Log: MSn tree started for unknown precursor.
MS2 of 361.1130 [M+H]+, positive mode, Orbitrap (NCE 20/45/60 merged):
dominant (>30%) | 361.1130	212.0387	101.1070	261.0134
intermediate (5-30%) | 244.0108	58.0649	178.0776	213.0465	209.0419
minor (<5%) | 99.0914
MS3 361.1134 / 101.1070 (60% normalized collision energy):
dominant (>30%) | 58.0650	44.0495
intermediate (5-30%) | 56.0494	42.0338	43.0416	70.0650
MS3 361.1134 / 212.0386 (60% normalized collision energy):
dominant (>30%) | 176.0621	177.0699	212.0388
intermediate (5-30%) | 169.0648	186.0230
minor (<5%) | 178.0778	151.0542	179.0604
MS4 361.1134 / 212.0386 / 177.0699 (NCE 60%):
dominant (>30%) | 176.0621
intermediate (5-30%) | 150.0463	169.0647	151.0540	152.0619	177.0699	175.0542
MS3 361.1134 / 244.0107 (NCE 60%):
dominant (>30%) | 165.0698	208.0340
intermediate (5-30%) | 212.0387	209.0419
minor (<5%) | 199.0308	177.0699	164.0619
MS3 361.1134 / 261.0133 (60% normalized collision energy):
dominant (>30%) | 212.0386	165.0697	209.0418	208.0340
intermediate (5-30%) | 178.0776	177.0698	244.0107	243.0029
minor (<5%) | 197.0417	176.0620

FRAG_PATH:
C19H22ClN2OS+, minus C14H9ClOS gives C5H13N2+
C19H22ClN2OS+, minus C5H13N2OS gives C14H9Cl+, minus Cl gives C14H9+
C19H22ClN2OS+, minus C5H13N2O gives C14H9ClS+
C19H22ClN2OS+, minus C5H12N2 gives C14H10ClOS+
formula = C19H21ClN2OS
smiles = CN1CCN(C2Cc3ccccc3[S+]([O-])c3ccc(Cl)cc32)CC1
name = 1-(8-chloro-5-oxido-10,11-dihydrodibenzo[b,f]thiepin-10-yl)-4-methylpiperazine
